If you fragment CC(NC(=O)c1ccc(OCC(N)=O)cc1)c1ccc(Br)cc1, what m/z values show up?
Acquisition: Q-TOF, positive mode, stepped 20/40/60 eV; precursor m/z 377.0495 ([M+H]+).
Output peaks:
{104.0624, 100} [C8H8+]
{195.0770, 74} [C9H11N2O3+]
{182.9808, 66} [C8H8Br+]
{121.0289, 21} [C7H5O2+]
{150.0557, 19} [C8H8NO2+]
{103.0547, 12} [C8H7+]
{78.0463, 12} [C6H6+]
Collision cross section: 188.6
